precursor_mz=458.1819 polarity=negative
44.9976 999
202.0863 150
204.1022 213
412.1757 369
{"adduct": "[M+HCOO]-", "neutral_mass": "413.1838", "formula": "C23H27NO6", "neutral_losses": "CH2O2 (formic acid from the adduct) to 412.1757", "smiles": "COc1ccccc1C1(C(=O)NCCC(O)c2ccc3c(c2)OCO3)CCOCC1", "instrument": "Orbitrap ID-X", "collision_energy": "NCE 20"}
